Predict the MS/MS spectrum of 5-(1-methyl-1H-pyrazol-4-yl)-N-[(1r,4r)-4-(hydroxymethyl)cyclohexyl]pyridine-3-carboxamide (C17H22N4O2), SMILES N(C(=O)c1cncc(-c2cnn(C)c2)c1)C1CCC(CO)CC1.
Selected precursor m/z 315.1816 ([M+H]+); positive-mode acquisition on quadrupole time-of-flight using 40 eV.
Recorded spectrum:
intense | 203.093
moderate | 158.072 / 160.088 / 188.083 / 315.183
faint | 119.061 / 128.108 / 186.067
Ion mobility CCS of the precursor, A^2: 191.1
